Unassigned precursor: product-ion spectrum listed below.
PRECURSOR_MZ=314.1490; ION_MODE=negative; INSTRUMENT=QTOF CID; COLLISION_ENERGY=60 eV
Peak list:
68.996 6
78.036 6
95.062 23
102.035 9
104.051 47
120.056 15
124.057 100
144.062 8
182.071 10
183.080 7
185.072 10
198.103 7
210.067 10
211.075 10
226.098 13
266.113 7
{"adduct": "[M-H]-", "precursor_ion": "C15H19F3N3O-", "formula": "C15H20F3N3O", "rdbe": "6", "groups": "amide; piperidine; imidazole; trifluoromethyl", "smiles": "Cc1nc(C(=O)N2CCC(C(F)(F)F)C3(CCC3)C2)c(C)[nH]1"}
